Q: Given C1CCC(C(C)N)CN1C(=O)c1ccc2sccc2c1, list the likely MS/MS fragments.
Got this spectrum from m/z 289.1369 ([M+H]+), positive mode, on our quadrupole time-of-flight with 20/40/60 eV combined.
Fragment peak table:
strong (>30%): 133.012 [C8H5S+] 161.007 [C9H5OS+] 289.137 [C16H21N2OS+]
medium (5-30%): 89.039 272.111 [C16H18NOS+]
weak (<5%): 151.023
